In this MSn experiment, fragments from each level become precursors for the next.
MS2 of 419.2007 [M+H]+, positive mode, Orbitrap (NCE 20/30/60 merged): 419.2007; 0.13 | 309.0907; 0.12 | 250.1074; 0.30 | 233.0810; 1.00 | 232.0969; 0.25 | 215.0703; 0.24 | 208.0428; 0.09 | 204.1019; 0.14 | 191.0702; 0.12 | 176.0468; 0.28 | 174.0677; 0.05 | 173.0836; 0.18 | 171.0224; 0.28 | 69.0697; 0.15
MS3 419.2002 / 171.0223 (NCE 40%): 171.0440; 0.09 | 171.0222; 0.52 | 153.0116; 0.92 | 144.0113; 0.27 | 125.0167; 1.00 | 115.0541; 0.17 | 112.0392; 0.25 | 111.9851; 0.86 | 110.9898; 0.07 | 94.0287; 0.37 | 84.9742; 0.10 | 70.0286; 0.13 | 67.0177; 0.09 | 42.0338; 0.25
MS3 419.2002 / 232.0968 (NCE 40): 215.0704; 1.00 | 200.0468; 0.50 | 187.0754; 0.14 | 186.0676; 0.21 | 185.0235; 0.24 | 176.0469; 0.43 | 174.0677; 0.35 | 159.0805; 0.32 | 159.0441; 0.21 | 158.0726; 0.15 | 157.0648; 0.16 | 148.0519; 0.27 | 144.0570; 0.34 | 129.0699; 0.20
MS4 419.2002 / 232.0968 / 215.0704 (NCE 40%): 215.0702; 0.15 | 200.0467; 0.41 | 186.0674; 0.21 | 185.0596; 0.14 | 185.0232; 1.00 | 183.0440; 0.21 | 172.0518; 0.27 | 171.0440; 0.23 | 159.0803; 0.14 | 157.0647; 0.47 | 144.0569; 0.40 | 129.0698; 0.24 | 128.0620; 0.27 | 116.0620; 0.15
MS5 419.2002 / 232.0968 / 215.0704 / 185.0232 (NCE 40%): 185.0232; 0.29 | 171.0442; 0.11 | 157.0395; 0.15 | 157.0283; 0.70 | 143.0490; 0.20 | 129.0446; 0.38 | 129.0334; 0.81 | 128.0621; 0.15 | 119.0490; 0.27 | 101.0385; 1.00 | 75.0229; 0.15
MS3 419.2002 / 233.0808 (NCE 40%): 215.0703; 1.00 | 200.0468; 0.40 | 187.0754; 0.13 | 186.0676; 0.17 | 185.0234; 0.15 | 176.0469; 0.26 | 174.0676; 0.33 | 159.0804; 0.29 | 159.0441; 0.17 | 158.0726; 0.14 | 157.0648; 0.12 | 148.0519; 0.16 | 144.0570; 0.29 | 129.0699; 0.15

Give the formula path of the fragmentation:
C22H31N2O4S+, minus C16H24O2 gives C6H7N2O2S+
C22H31N2O4S+, minus C9H17NOS gives C13H14NO3+, minus H3N gives C13H11O3+, minus C2H6 gives C11H5O3+
C22H31N2O4S+, minus C9H18N2S gives C13H13O4+
Q: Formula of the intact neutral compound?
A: C22H30N2O4S
Q: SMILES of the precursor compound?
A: COc1ccc(OC)c(C2NC(=S)NC(C)=C2C(=O)OC2CCC(C)C(C)C2)c1
